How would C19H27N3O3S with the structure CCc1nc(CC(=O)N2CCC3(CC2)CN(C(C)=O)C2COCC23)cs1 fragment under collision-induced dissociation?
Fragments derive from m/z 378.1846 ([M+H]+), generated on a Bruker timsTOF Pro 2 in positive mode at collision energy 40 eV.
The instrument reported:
dominant (over 30%): 126.038 / 225.161
intermediate (5 to 30%): 154.033 / 166.124 / 183.150 / 378.186
minor (up to 5%): 336.174 / 360.174
